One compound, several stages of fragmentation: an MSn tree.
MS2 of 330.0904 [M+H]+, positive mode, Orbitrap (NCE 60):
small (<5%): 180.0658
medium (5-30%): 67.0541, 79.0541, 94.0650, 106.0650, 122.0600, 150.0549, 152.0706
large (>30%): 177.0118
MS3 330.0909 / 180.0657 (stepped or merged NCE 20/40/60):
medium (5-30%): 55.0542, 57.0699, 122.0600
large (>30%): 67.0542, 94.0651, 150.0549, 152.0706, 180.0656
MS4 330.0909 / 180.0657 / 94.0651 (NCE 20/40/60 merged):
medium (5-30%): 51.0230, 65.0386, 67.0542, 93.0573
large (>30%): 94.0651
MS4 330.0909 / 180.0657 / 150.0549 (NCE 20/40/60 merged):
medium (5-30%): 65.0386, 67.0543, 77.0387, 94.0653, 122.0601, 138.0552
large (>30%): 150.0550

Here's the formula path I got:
C16H16N3O3S+, minus C7H6N2S gives C9H10NO3+, minus C3H2O3 gives C6H8N+
C16H16N3O3S+, minus C7H6N2S gives C9H10NO3+, minus CH2O gives C8H8NO2+
Neutral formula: C16H15N3O3S
In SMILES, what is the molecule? O=C(Nc1ccc2ncsc2c1)c1coc(C2CCOCC2)n1
